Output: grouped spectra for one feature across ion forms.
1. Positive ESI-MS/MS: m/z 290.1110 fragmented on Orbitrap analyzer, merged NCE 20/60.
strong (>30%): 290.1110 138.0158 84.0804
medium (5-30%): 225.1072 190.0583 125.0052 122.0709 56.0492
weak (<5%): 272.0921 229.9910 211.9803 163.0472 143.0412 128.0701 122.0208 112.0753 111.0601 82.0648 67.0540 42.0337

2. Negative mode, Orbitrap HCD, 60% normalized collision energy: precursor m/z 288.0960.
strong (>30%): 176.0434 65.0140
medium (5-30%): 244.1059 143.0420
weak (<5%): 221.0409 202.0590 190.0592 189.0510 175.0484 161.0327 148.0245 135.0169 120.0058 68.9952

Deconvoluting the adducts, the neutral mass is 289.1037 from 290.1110 as [M+H]+; 289.1033 from 288.0960 as [M-H]-.
Best-fit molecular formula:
C12H14F3N3O2
Q: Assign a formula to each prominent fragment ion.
from the [M+H]+ precursor, 225.1072 C11H13F2N3+, 190.0583 C7H7F3N3+, 122.0709 C6H8N3+, 84.0804 C5H10N+, 56.0492 C3H6N+
Elucidated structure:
Cc1nc(N2CCCC(C(=O)O)C2)cc(C(F)(F)F)n1
